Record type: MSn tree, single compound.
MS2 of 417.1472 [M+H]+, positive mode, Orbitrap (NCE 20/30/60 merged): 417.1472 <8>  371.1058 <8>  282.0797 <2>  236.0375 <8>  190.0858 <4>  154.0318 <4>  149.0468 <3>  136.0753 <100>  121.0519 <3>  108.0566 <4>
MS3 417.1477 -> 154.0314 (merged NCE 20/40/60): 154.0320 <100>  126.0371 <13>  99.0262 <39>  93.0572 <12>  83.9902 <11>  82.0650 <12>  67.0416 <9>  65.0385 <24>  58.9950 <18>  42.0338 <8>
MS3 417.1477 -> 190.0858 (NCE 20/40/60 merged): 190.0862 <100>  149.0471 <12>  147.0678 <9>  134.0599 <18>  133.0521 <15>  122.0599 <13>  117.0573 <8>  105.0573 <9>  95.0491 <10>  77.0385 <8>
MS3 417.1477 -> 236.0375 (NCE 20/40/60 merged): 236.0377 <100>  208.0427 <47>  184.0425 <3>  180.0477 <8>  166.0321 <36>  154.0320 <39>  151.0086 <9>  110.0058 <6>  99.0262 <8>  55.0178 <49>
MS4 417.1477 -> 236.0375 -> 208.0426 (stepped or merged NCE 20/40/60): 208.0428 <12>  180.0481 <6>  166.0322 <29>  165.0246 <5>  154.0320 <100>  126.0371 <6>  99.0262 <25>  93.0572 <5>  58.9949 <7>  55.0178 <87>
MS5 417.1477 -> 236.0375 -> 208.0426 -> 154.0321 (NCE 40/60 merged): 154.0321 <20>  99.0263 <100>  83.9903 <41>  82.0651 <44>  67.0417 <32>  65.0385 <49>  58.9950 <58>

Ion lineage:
C21H25N2O5S+ -(C14H17NO4)-> C7H8NOS+
C21H25N2O5S+ -(C10H13NO3S)-> C11H12NO2+
C21H25N2O5S+ -(C10H15NO2)-> C11H10NO3S+ -(CO)-> C10H10NO2S+ -(C3H2O)-> C7H8NOS+
Which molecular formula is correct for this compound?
C21H24N2O5S
Translate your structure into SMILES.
CCOC(=O)c1cc(CC)sc1NC(=O)C1CC(=O)N(c2ccc(OC)cc2)C1
